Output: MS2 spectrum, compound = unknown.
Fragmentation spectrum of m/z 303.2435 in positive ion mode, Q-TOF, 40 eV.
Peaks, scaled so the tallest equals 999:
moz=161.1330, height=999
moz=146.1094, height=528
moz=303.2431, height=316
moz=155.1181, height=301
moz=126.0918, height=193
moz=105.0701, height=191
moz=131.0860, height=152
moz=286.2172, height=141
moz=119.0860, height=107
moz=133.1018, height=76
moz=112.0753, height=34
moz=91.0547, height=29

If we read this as [M+H]+, the neutral should be 303.2435 - 1.0073 = 302.2362 Da.
Considering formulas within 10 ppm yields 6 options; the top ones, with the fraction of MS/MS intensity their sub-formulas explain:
C19H30N2O +1.4 ppm, 100%
C16H31FN2O2 -2.4 ppm, 24%
C12H27FN8 +6.5 ppm, 24%
C16H34N2OS -9.8 ppm, 19%
Formula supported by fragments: C19H30N2O, +1.4 ppm, RDBE 6.
Explained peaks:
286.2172 C19H28NO+, loss of ammonia (H3N)
161.1330 C12H17+, loss of C7H14N2O
155.1181 C8H15N2O+, loss of C11H16
146.1094 C11H14+, loss of C8H17N2O
133.1018 C10H13+, loss of C9H18N2O
131.0860 C10H11+, loss of C9H20N2O
126.0918 C7H12NO+, loss of C12H19N
119.0860 C9H11+, loss of C10H20N2O
105.0701 C8H9+, loss of C11H22N2O
Product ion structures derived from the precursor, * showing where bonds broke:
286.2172 *C(=O)CC1CCCN(CCc2ccc(C(C)(C)C)cc2)C1
161.1330 *CCc1ccc(C(C)(C)C)cc1
155.1181 *CN1CCCC(CC(N)=O)C1
146.1094 *Cc1ccc(C(C)(C)C)cc1
Identified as 2-{1-[2-(4-tert-butylphenyl)ethyl]piperidin-3-yl}acetamide (C19H30N2O); SMILES: CC(C)(C)c1ccc(CCN2CCCC(CC(N)=O)C2)cc1
